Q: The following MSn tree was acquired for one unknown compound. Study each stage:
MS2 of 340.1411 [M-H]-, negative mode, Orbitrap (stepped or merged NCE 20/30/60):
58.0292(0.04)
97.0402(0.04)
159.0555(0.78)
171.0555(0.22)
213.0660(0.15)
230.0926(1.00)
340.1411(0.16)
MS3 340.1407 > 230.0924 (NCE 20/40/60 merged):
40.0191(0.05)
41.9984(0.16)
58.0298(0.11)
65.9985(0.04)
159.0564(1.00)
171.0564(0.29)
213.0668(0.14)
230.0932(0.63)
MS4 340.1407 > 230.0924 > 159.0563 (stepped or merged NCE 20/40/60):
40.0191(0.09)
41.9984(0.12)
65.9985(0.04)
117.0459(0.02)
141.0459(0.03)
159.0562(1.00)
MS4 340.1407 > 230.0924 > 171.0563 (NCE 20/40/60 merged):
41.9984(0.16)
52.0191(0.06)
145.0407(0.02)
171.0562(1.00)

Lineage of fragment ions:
C17H18N5O3- -(C5H6N2O)-> C12H12N3O2- -(C3H5NO)-> C9H7N2O-
C17H18N5O3- -(C5H6N2O)-> C12H12N3O2- -(C2H5NO)-> C10H7N2O-
Q: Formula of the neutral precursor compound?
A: C17H19N5O3
Q: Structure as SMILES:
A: Cc1noc(CCNC(=O)CCCc2nc(=O)c3ccccc3[nH]2)n1
